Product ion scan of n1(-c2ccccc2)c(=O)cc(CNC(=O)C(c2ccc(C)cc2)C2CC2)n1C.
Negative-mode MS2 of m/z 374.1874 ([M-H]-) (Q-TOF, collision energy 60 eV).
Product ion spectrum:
[92.051,100.0][C6H6N-]  [117.046,13.1]  [116.051,10.4][C8H6N-]  [136.029,8.5][C6H4N2O2-]  [119.059,6.3]  [107.024,5.2][C5H3N2O-]  [82.030,4.1][C4H4NO-]  [185.072,3.4][C11H9N2O-]  [202.097,3.0]  [109.042,2.2][C5H5N2O-]
Collision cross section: 205.9
